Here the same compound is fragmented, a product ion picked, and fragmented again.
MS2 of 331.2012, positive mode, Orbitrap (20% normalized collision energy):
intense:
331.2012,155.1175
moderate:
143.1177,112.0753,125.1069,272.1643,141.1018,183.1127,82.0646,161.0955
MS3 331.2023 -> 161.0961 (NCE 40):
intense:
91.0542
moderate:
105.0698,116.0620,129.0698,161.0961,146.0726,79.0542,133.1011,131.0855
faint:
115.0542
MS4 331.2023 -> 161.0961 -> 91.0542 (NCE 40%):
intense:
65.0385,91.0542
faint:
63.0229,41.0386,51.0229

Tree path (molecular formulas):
C19H27N2O3+ -(C8H14N2O2)-> C11H13O+ -(C4H6O)-> C7H7+
1. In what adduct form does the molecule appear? [M+H]+
2. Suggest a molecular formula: C19H26N2O3
3. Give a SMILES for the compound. CNC(=O)C1CCN(C(=O)COc2ccc3c(c2)CCCC3)CC1
